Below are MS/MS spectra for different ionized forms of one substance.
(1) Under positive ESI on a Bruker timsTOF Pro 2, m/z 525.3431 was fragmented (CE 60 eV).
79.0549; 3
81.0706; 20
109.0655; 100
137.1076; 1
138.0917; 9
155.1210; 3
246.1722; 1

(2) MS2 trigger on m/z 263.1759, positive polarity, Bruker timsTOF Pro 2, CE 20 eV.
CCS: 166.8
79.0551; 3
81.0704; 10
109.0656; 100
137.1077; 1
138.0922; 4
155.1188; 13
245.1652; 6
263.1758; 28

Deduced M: 262.1679 from 525.3431 as [2M+H]+, 262.1686 from 263.1759 as [M+H]+.
- Elemental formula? C15H22N2O2
- Give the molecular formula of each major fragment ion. from the [M+H]+ precursor, 245.1652 C15H21N2O+, 155.1188 C8H15N2O+, 138.0922 C8H12NO+, 109.0656 C7H9O+, 81.0704 C6H9+
- Translate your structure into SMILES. O=C1CCC(NC(=O)C2C3CCCC32)C2(CCC2)N1
